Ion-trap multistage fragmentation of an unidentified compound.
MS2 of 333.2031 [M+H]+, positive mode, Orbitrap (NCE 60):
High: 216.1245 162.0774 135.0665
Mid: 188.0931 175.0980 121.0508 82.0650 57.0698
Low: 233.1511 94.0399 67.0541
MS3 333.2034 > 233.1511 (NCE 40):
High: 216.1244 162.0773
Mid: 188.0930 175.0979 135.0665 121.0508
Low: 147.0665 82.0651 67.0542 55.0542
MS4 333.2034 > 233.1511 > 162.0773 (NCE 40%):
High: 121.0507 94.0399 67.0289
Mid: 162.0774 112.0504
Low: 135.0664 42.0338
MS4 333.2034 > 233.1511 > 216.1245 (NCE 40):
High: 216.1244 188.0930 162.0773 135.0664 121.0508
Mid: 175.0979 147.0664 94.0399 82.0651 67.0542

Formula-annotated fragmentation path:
C16H25N6O2+ -(C5H8O2)-> C11H17N6+ -(C4H9N)-> C7H8N5+
C16H25N6O2+ -(C5H8O2)-> C11H17N6+ -(H3N)-> C11H14N5+
What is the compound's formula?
C16H24N6O2
Tentative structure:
Cc1nnc2c(N3CCC(NC(=O)OC(C)(C)C)CC3)nccn12
